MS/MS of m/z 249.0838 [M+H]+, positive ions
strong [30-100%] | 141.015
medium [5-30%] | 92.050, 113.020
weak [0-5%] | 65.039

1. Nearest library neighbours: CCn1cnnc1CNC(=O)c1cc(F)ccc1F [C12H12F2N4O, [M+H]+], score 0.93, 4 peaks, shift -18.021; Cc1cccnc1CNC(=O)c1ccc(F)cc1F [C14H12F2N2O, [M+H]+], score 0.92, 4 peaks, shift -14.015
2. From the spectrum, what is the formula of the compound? C13H10F2N2O
3. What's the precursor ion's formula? C13H11F2N2O+
4. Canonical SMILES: N(Cc1ccccn1)C(=O)c1ccc(F)cc1F
5. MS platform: Bruker timsTOF Pro 2
6. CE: 40 eV
7. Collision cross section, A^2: 150.1
